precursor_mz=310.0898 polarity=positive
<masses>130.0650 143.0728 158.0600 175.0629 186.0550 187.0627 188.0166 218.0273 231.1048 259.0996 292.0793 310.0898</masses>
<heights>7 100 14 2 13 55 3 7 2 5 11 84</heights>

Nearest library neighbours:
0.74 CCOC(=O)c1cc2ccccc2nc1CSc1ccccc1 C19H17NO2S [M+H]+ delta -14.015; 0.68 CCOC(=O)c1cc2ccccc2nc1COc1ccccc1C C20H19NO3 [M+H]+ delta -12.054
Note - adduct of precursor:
[M+H]+
What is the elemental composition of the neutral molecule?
C18H15NO2S
DBE:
12
Annotation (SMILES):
Cc1ccc(SCc2nc3ccccc3cc2C(=O)O)cc1
Instrument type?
Orbitrap ID-X
Energy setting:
NCE 20/30/60 merged
